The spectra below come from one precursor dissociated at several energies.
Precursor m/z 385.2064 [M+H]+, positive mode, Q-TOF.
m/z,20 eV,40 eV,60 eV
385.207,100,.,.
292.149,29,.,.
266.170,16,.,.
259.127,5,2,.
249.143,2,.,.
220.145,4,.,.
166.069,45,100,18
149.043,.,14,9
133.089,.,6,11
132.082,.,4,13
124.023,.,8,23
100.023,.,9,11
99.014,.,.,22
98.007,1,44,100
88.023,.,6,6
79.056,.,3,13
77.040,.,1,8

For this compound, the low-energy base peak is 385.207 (C21H29N4OS+) and the high-energy base peak is 98.007 (C4H4NS+).
FORMULA: C21H28N4OS
NAME: 3-{1-[(2-cyclopentyl-1,3-thiazol-5-yl)methyl]piperidin-4-yl}-1-phenylurea
SMILES: O=C(Nc1ccccc1)NC1CCN(Cc2cnc(C3CCCC3)s2)CC1
